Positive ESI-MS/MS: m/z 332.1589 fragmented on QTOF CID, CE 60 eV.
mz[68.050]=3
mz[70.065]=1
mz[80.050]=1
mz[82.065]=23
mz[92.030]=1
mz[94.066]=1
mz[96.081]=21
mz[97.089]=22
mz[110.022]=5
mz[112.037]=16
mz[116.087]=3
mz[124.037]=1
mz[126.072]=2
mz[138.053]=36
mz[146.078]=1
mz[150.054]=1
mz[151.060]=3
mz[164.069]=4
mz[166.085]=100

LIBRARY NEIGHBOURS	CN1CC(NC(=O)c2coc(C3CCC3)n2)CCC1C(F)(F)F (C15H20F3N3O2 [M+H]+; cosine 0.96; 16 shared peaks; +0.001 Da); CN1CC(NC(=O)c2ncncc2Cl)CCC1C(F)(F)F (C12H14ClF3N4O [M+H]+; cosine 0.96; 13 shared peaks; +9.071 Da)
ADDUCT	[M+H]+
NEUTRAL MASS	331.1508
CANDIDATE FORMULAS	C10H18FN9O3 (-0.1 ppm), C15H20F3N3O2 (+2.6 ppm), C9H22FN5O7 (+3.9 ppm), C9H23ClFN7O3 (-5.6 ppm), C11H27Cl2N5O2 (-7.7 ppm); 45 CHNOPSFCl formulas within 10 ppm
FORMULA	C15H20F3N3O2
SMILES	CN1CC(NC(=O)c2coc(CC3CC3)n2)CCC1C(F)(F)F
NAME	2-(cyclopropylmethyl)-N-[1-methyl-6-(trifluoromethyl)piperidin-3-yl]-1,3-oxazole-4-carboxamide
